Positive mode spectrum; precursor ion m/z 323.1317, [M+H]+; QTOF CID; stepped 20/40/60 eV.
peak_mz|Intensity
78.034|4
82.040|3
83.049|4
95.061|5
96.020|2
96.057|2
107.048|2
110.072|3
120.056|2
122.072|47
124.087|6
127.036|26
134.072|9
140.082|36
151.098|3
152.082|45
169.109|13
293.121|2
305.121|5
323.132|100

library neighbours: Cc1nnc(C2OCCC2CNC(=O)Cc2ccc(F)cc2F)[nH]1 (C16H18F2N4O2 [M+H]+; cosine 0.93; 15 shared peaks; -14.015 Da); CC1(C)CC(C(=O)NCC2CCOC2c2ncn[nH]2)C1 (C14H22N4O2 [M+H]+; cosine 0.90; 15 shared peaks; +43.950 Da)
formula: C15H16F2N4O2
fragments: 152.082 C7H10N3O+, 140.082 C6H10N3O+, 122.072 C6H8N3+
rdbe: 9
smiles: O=C(Cc1cc(F)ccc1F)NCC1CCOC1c1ncn[nH]1
name: 2-(2,5-difluorophenyl)-N-{[(2S,3S)-2-(1H-1,2,4-triazol-5-yl)oxolan-3-yl]methyl}acetamide
